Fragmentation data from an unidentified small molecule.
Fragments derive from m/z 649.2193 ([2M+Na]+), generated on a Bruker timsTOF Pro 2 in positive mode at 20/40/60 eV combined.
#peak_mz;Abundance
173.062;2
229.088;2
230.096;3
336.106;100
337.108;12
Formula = C15H20FNO3S
Smiles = CC(C)S(=O)(=O)C(C)C(=O)NC1CC1c1cccc(F)c1
Name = N-[2-(3-fluorophenyl)cyclopropyl]-2-(propane-2-sulfonyl)propanamide
